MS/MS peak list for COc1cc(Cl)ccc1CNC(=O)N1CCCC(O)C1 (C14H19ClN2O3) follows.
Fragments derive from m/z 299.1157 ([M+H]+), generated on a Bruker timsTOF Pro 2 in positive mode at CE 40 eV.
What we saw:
#1 84.0809|39
#2 85.0650|2
#3 89.0387|7
#4 91.0545|5
#5 99.0002|3
#6 102.0915|4
#7 125.0158|100
#8 128.0715|11
#9 153.0221|3
#10 155.0266|81
